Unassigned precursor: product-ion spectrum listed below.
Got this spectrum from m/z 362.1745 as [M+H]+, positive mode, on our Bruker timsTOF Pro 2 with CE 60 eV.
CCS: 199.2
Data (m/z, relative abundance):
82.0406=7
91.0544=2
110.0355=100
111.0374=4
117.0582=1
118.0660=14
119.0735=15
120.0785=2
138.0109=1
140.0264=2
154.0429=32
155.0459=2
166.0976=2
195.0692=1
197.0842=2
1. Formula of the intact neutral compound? C18H24ClN5O
2. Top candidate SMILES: c1(N2CCN(C(=O)Nc3cnn(CC(C)C)c3)CC2)ccccc1Cl
3. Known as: 4-(2-chlorophenyl)-N-[1-(2-methylpropyl)-1H-pyrazol-4-yl]piperazine-1-carboxamide
